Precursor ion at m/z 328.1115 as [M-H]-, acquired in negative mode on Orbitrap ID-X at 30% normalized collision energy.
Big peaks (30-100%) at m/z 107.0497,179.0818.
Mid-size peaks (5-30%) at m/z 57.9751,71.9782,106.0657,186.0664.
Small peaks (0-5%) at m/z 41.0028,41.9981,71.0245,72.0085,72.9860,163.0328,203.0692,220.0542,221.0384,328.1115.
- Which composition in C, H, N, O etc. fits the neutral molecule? C17H19N3O2S
- SMILES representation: Cc1cccc(OCC(=O)NNC(=S)NCc2ccccc2)c1
- Which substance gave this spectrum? 2-{[(3-methylphenyl)oxy]acetyl}-N-(phenylmethyl)hydrazinecarbothioamide
